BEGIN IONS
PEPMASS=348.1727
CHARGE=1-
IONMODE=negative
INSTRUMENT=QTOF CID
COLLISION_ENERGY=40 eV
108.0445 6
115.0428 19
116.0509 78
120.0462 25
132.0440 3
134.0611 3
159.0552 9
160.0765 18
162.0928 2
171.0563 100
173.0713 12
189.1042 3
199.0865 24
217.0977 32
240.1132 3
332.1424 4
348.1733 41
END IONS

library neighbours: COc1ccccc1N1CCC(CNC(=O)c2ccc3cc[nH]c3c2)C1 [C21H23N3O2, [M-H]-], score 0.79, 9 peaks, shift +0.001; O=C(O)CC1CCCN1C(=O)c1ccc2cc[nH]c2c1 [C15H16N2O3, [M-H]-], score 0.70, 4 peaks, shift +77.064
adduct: [M-H]-
neutral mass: 349.1790
candidate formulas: C14H23N9S (+0.8 ppm), C21H23N3O2 (+2.7 ppm), C26H23N (-8.8 ppm); 38 CHNOPSFCl formulas within 10 ppm
formula: C21H23N3O2
smiles: [nH]1ccc2ccc(C(=O)NCC3CCN(c4cccc(OC)c4)C3)cc12
name: N-{[1-(3-methoxyphenyl)pyrrolidin-3-yl]methyl}-1H-indole-6-carboxamide
